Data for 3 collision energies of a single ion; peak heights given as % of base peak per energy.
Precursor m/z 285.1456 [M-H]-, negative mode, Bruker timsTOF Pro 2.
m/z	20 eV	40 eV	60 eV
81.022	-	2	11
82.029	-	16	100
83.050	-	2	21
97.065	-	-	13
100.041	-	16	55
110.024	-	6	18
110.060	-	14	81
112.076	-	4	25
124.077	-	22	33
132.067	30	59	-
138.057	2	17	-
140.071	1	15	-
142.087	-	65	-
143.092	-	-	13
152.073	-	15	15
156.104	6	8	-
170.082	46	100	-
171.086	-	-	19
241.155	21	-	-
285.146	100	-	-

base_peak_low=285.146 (C13H21N2O5-); base_peak_high=82.029 (C4H4NO-)
FRAGMENTS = 241.155 C12H21N2O3-, 170.082 C8H12NO3-, 152.073 C8H10NO2-, 142.087 C7H12NO2-, 140.071 C7H10NO2-, 138.057 C7H8NO2-, 132.067 C5H10NO3-, 124.077 C7H10NO-
FORMULA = C13H22N2O5
SMILES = COCCC(NC(=O)C1CC(=O)N(C(C)C)C1)C(=O)O
